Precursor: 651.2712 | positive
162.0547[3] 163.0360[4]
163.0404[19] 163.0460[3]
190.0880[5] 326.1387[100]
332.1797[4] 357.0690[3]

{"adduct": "[2M+H]+", "formula": "C19H19NO4", "precursor_ion": "C38H39N2O8+", "fragments": "326.1387 C19H20NO4+, 190.0880 C11H12NO2+, 163.0404 C9H7O3+, 162.0547 C9H8NO2+", "smiles": "CC1CCN(C(=O)c2ccc3c(c2)OCCO3)c2c(O)cccc21", "instrument": "Bruker timsTOF Pro 2", "collision_energy": "stepped 20/40/60 eV", "ccs": "238.7"}
